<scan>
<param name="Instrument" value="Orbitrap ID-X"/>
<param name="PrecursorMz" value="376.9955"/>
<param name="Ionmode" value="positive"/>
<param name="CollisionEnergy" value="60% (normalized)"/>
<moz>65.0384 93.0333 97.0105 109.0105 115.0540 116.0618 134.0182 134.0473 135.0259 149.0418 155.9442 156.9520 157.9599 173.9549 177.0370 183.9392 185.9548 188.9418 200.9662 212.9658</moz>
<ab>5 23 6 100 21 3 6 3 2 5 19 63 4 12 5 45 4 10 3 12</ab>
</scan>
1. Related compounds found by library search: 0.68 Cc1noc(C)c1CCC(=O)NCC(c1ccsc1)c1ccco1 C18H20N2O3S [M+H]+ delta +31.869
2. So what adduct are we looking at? [M+H]+
3. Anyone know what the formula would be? C16H13BrN2O2S
4. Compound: 5-bromo-N-[2-(furan-2-yl)-2-(thiophen-3-yl)ethyl]pyridine-3-carboxamide
5. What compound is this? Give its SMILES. C(=O)(NCC(c1ccsc1)c1ccco1)c1cncc(Br)c1
